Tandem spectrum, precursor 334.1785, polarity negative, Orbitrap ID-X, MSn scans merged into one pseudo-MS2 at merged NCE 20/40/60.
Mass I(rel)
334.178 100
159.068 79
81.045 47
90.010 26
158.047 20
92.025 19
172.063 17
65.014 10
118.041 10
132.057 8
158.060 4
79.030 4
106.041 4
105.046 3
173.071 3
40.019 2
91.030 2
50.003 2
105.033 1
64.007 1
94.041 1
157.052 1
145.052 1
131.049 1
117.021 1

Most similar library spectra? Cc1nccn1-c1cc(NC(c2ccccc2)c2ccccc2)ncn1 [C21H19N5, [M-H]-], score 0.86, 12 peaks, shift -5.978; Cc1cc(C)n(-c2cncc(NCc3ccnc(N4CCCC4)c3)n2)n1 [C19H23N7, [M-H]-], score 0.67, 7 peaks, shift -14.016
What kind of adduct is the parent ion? [M-H]-
What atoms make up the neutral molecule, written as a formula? C18H21N7
Report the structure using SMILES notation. Cc1nccn1-c1cc(NCc2ccnc(N3CCCC3)c2)ncn1
